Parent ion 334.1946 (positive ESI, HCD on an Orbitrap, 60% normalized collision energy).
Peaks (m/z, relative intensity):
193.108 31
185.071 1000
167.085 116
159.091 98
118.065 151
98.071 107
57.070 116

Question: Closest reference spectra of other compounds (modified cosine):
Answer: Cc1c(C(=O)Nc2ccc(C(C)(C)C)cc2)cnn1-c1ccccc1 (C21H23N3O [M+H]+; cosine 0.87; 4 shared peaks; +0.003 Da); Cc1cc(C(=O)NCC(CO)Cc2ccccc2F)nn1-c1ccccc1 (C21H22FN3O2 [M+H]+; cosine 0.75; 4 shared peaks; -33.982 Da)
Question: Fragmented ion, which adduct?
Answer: [M+H]+
Question: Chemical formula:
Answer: C18H27N3OS
Question: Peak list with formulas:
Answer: 118.065 C8H8N+, 57.070 C4H9+
Question: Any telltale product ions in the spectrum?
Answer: 57.070 = butyl cation
Question: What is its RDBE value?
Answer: 7
Question: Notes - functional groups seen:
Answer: amide, tertiary amine, piperazine, thiazole
Question: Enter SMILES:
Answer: O=C(CC1CCCC1)N1CCN(Cc2nc(C3CC3)cs2)CC1
